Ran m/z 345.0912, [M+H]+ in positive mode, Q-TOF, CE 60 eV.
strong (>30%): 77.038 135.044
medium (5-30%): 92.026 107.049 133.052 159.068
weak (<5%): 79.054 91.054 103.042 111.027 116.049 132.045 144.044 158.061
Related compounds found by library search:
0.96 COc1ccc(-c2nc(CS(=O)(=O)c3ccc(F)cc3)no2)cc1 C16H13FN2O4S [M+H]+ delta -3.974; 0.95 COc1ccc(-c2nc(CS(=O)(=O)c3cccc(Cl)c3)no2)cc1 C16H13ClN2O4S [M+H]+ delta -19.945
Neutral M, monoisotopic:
344.0831
Candidate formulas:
C17H16N2O4S (+2.5 ppm), C9H14F6N2O5 (+9.4 ppm), C13H18ClN4O3P (+9.9 ppm); 103 CHNOPSFCl formulas within 10 ppm
MolecularFormula:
C17H16N2O4S
Fragment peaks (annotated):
107.049 C7H7O+; 92.026 C6H4O+; 91.054 C7H7+; 79.054 C6H7+; 77.038 C6H5+
Moieties:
sulfone; methoxy; benzene ring
Give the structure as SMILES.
COc1ccc(-c2nc(CS(=O)(=O)c3cccc(C)c3)no2)cc1
